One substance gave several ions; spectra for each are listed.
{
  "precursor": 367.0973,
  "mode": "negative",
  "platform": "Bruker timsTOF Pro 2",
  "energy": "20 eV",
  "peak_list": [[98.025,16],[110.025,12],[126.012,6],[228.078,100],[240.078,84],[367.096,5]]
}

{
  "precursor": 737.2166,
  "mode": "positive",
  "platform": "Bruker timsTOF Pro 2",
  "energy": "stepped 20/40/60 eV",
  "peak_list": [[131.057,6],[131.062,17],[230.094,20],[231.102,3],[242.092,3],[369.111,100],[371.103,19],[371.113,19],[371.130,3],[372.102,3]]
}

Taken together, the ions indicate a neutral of 368.1046 from 367.0973 as [M-H]-, 368.1047 from 737.2166 as [2M+H]+.
1. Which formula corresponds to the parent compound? C19H17ClN4O2
2. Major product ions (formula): from the [M-H]- precursor, 240.078 C13H10N3O2-, 228.078 C12H10N3O2-, 126.012 C6H5ClN-, 110.025 C5H4NO2-, 98.025 C4H4NO2-
3. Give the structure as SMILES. C1C(=O)N(c2ccc(Cl)cc2)CC1C(=O)NCc1nc2ccccc2[nH]1
